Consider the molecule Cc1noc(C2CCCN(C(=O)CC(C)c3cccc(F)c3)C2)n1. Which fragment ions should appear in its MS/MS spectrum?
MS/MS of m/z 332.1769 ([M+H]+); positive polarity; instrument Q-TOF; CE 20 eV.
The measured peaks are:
168.114 | 100%; 332.177 | 96%; 123.061 | 11%; 139.088 | 3%; 137.076 | 2%
